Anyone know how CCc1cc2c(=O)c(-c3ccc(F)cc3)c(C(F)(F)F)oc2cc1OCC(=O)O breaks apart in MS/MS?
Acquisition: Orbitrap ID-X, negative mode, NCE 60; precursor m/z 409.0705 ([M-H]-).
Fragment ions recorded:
119.0496,4|163.0392,6|181.0497,4|267.0452,28|336.0406,29|351.0638,100|
368.0303,2
